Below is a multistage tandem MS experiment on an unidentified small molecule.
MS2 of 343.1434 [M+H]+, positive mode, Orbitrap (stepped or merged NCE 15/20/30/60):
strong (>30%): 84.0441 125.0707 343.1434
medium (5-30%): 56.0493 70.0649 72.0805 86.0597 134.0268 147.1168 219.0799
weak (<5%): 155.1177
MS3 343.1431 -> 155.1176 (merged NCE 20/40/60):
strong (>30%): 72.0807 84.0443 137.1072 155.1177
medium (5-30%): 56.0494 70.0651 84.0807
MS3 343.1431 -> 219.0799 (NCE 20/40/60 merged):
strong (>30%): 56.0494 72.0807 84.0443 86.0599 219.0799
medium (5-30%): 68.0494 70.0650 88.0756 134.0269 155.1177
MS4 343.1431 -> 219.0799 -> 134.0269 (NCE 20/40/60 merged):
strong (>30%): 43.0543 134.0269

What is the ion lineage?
C14H23N4O4S+ -(C6H8N2O)-> C8H15N2O3S+ -(C4H7NO)-> C4H8NO2S+
formula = C14H22N4O4S
smiles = Cc1cc(OC2CCN(S(=O)(=O)N3CCOCC3)C2)nc(C)n1
